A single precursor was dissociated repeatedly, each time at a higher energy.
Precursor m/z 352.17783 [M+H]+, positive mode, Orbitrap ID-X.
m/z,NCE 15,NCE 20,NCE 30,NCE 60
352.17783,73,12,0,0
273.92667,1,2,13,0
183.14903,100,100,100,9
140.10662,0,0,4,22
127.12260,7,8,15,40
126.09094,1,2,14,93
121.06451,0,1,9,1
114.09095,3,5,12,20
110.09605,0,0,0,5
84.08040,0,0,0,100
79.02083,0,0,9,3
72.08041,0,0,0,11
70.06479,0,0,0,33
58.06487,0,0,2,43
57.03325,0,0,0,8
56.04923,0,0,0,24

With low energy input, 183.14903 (C10H19N2O+) is the prominent product ion; with high energy input, 84.08040 (C5H10N+) is.
- Neutral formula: C18H26ClN3O2
- Predicted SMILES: CCC(=O)N1CCCN(C(C)C(=O)Nc2cccc(Cl)c2C)CC1
